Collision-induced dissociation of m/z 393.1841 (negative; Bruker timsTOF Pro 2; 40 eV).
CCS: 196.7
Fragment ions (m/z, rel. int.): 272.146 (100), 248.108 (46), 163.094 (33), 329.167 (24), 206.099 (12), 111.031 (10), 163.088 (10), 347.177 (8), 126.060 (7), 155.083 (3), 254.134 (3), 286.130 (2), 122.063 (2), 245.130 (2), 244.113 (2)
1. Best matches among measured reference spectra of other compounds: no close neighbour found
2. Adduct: [M+HCOO]-
3. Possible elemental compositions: C9H26F2N8O2S (-2.4 ppm), C19H25FN2O3 (+2.8 ppm), C13H27F3N2O5 (-3.8 ppm); 41 CHNOPSFCl formulas within 10 ppm
4. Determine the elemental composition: C19H25FN2O3
5. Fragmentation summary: 347.177 C19H24FN2O3-, 329.167 C19H22FN2O2-, 272.146 C17H19FNO-, 254.134 C17H17FN-, 206.099 C12H13FNO-, 163.094 C11H12F-
6. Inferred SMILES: c1c(C(=O)N2CC(O)C(CC(=O)NC)C2)ccc(F)c1CC=C(C)C
